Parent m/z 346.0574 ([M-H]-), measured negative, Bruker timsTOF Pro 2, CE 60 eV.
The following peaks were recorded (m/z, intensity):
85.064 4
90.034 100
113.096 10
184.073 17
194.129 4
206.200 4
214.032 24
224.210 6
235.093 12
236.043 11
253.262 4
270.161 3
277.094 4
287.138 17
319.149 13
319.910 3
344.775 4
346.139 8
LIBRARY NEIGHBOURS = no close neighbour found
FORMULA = C14H13ClF3N3O2
SMILES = Cn1cc(C(=O)NC(CO)C(F)(F)F)c(-c2ccccc2Cl)n1
